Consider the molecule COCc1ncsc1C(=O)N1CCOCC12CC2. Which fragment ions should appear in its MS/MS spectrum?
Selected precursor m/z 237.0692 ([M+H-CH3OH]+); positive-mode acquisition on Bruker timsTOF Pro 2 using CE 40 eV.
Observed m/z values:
77.0398 11 C6H5+
80.0499 12 C5H6N+
98.0100 15
98.0580 11
110.0067 24 C5H4NS+
112.0740 14
124.0217 5
126.0014 100 C5H4NOS+
138.0153 5
152.0518 10
Collision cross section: 145.6
